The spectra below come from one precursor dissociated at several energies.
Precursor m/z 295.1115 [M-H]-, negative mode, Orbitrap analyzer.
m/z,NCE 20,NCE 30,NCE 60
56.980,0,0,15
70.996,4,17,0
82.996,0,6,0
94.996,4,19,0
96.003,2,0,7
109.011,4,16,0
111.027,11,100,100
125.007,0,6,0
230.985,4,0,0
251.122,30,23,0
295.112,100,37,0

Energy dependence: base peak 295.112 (C14H19N2O3S-) at low CE -> 111.027 (C6H7S-) at high CE.
FRAGMENTS	251.122 C13H19N2OS-; 111.027 C6H7S-; 109.011 C6H5S-; 94.996 C5H3S-
FORMULA	C14H20N2O3S
SMILES	C1CN(CC(=O)O)CCN(C(=O)c2ccc(CC)s2)C1
